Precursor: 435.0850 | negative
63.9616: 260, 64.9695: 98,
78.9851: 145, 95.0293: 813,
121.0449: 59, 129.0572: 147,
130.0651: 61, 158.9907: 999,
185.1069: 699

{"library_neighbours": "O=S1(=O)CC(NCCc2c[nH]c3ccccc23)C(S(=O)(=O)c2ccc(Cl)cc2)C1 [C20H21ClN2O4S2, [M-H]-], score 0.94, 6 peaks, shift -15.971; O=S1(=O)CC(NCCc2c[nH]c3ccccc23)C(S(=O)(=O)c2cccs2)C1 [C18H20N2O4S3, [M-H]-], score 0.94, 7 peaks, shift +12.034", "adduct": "[M-H]-", "formula": "C20H21FN2O4S2", "precursor_ion": "C20H20FN2O4S2-", "rdbe": "11", "smiles": "O=S1(=O)CC(NCCc2c[nH]c3ccccc23)C(S(=O)(=O)c2ccc(F)cc2)C1", "instrument": "Orbitrap ID-X", "collision_energy": "60% (normalized)"}
